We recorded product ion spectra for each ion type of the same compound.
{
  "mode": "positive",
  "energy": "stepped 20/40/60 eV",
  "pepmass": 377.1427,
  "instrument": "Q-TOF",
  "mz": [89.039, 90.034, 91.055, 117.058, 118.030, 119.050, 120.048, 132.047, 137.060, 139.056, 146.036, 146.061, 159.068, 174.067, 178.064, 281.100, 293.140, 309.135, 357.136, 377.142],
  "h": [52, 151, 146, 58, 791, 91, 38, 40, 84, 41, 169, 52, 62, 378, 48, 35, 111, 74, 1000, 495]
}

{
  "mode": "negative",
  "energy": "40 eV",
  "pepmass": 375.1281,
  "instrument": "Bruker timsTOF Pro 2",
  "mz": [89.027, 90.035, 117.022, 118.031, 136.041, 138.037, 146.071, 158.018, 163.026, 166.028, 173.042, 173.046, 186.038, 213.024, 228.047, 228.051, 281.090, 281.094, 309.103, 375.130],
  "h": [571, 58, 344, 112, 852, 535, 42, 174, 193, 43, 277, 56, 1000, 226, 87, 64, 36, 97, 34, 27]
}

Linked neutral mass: 376.1354 from 377.1427 as [M+H]+, 376.1354 from 375.1281 as [M-H]-
formula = C18H18F2N4O3
fragments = from the [M-H]- precursor, 186.038 C8H6F2NO2-, 173.046 C8H5N4O-, 173.042 C8H7F2O2-, 146.071 C8H8N3-
smiles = CCn1nnc2cc(C(=O)NCc3ccc(OC(F)F)c(OC)c3)ccc21
